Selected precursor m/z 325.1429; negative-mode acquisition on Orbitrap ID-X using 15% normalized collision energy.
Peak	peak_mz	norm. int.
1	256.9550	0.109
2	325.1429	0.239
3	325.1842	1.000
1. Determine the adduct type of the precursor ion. [M+Cl]-
2. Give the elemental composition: C15H22N4O2
